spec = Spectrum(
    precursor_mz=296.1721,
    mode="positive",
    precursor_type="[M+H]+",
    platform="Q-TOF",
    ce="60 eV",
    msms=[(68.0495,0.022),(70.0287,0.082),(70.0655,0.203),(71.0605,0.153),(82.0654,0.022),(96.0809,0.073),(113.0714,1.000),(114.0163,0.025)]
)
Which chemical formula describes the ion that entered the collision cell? C13H22N5O3+
Which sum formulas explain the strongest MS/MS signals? 113.0714 C5H9N2O+; 96.0809 C6H10N+; 71.0605 C3H7N2+; 70.0655 C4H8N+; 70.0287 C3H4NO+
What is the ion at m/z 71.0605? C3H7N2+
Best-fit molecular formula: C13H21N5O3
Predicted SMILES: Cn1cc(OC2CN(CCN3CCNC3=O)CC2O)cn1
Identity: 1-{2-[(3R,4R)-3-hydroxy-4-[(1-methyl-1H-pyrazol-4-yl)oxy]pyrrolidin-1-yl]ethyl}imidazolidin-2-one
